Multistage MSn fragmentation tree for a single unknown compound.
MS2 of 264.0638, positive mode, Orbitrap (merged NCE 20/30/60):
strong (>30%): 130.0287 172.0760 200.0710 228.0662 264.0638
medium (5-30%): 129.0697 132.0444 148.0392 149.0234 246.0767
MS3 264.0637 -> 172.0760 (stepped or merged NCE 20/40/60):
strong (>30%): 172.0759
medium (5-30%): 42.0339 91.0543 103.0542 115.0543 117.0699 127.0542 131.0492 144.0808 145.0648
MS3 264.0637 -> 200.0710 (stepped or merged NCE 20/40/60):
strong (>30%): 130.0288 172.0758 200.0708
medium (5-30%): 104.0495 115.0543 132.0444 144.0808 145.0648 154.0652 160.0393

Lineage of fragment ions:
C14H11NNaO3+ -(C3HNaO2)-> C11H10NO+
C14H11NNaO3+ -(C2HNaO)-> C12H10NO2+
1. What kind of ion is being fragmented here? [M+Na]+
2. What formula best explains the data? C14H11NO3
3. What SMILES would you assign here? c1ccc2c(c1)C1=C(C(=O)C2=O)C(C)(C)C(=O)N1
